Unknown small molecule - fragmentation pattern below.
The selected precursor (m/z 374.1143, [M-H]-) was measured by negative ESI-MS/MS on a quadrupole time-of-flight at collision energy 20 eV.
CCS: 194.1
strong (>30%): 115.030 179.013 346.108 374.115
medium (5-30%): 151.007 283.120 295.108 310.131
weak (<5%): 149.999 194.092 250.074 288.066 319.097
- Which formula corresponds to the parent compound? C16H18ClN7O2
- Annotated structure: COCCn1nc(C)c(NC(=O)c2ccc(-n3cnnn3)cc2Cl)c1C
- Name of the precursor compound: 2-chloro-N-[1-(2-methoxyethyl)-3,5-dimethyl-1H-pyrazol-4-yl]-4-(1H-1,2,3,4-tetrazol-1-yl)benzamide
